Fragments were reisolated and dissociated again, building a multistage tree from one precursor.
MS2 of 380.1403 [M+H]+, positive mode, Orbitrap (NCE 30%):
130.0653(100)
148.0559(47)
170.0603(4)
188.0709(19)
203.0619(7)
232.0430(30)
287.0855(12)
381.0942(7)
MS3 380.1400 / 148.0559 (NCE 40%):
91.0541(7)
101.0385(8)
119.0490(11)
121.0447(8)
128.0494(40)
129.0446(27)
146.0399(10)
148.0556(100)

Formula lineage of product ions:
C21H19FN3O3+, minus C12H12N2O3 gives C9H7FN+
formula	C21H18FN3O3
smiles	O=C(Cn1ccc2ccc(F)cc21)NC(Cc1c[nH]c2ccccc12)C(=O)O
